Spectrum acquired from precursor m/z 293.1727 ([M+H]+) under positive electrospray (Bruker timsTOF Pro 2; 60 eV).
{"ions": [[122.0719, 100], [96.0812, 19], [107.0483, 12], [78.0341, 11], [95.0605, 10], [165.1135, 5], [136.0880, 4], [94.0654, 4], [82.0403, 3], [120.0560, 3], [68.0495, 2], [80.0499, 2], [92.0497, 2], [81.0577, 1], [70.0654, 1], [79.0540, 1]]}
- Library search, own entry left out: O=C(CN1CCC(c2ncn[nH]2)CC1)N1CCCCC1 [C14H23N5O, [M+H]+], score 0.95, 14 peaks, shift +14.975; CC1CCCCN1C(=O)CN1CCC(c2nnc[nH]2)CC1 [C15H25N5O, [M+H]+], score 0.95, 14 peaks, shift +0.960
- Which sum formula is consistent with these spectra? C13H20N6O2
- Rings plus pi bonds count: 7
- SMILES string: O=C1CN(C(=O)CN2CCC(c3nnc[nH]3)CC2)CCN1
- Chemical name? 4-{2-[4-(4H-1,2,4-triazol-3-yl)piperidin-1-yl]acetyl}piperazin-2-one
